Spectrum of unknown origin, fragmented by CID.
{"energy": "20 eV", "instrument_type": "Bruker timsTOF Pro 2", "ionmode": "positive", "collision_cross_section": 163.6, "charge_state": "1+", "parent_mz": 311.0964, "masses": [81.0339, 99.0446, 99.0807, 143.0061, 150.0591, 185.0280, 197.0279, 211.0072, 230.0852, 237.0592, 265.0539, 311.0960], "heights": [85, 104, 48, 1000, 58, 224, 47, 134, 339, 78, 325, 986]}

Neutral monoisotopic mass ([M+H]+): 311.0964 - 1.0073 = 310.0891 Da
56 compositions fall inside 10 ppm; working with C15H16ClFN2O2 (+2.2 ppm; RDBE 8).
Product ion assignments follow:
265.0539 C13H11ClFN2O+, loss of ethanol (C2H6O)
237.0592 C12H11ClFN2+, loss of C3H6O2
230.0852 C13H11FN2O+, loss of C2H6ClO
211.0072 C9H5ClFN2O+, loss of C6H12O
185.0280 C8H7ClFN2+, loss of C7H10O2
150.0591 C8H7FN2+, loss of C7H10ClO2
143.0061 C7H5ClF+, loss of C8H12N2O2
99.0807 C6H11O+, loss of C9H6ClFN2O
81.0339 C5H5O+, loss of C10H12ClFN2O
Likely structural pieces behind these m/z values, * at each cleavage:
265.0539 *C1CC(c2nc(Cc3cccc(Cl)c3F)no2)C1
230.0852 *c1cccc(Cc2noc(C3CC(*)C3)n2)c1F
211.0072 *c1nc(Cc2cccc(Cl)c2F)no1
143.0061 *Cc1cccc(Cl)c1F
We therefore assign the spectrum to CCOC1CC(c2nc(Cc3cccc(Cl)c3F)no2)C1, a compound of formula C15H16ClFN2O2.
